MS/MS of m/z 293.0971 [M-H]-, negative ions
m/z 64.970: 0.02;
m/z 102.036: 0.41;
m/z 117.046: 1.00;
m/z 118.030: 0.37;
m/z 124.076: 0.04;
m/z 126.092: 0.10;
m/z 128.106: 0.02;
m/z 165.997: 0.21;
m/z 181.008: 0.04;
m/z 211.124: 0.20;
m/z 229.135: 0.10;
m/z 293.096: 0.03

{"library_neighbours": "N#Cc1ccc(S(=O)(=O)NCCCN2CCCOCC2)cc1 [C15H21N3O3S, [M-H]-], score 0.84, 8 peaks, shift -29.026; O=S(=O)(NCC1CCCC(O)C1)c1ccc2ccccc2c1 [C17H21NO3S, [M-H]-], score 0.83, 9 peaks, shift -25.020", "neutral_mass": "294.1038", "formula": "C14H18N2O3S", "smiles": "c1cc(C#N)ccc1S(=O)(=O)NCC1CCCC(O)C1", "instrument": "Bruker timsTOF Pro 2", "collision_energy": "40 eV", "ccs": "167.7"}
